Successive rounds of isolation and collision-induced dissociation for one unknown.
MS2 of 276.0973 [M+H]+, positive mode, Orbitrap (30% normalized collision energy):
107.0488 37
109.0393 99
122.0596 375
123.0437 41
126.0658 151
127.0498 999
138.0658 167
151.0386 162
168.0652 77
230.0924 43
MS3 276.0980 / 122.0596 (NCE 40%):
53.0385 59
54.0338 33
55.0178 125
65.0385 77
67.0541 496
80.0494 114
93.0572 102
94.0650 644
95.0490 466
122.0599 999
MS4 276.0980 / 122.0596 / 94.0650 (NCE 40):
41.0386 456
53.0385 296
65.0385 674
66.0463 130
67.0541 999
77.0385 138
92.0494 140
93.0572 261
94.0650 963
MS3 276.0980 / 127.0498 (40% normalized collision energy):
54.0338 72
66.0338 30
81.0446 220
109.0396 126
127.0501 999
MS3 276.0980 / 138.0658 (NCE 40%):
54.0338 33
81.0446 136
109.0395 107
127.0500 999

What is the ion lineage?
C13H14N3O4+, minus C6H6N2O3 gives C7H8NO+, minus CO gives C6H8N+
C13H14N3O4+, minus C7H6O3 gives C6H8N3O+
{"formula": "C13H13N3O4", "smiles": "Cc1ncc(C(=O)N2CCc3occc3C2C(=O)O)[nH]1"}
